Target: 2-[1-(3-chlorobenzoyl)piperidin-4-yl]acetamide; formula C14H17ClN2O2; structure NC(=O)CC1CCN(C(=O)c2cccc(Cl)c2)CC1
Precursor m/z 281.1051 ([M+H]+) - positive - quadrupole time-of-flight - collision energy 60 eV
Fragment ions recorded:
74.015;64 <C6H2+>
75.023;228 <C6H3+>
111.000;1000 <C6H4Cl+>
138.995;128 <C7H4ClO+>
Ion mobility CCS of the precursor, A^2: 164.3
